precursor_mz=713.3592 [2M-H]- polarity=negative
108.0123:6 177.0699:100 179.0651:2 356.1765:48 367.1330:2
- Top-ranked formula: C15H27N5O3S
- Major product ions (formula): 356.1765 C15H26N5O3S-, 177.0699 C6H13N2O2S-, 108.0123 C2H6NO2S-
- SMILES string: CCCCn1ncc(NC(=O)N2CCC(S(=O)(=O)NCC)C2)c1C
- MS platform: Bruker timsTOF Pro 2
- CE: 20/40/60 eV combined
- CCS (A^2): 261.3
